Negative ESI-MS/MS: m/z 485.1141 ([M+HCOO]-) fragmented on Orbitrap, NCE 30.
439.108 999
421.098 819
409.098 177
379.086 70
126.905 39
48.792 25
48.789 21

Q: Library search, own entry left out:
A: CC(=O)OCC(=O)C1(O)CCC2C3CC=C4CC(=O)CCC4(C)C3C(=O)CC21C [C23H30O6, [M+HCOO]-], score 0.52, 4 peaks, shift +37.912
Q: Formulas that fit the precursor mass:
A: C21H18ClFN6O2 (-1.1 ppm), C24H25ClN2S2 (+2.6 ppm), C18H26F2O6S2 (+4.6 ppm); 147 CHNOPSFCl formulas within 5 ppm
Q: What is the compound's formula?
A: C21H18ClFN6O2
Q: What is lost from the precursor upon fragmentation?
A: CH2O2 (formic acid from the adduct) to 439.108
Q: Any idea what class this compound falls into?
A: Organoheterocyclic compounds > Diazines > Pyrimidines and pyrimidine derivatives
Q: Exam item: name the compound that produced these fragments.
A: Ravoxertinib
Q: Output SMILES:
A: Cn1nccc1Nc1nccc(-c2ccn(C(CO)c3ccc(Cl)c(F)c3)c(=O)c2)n1
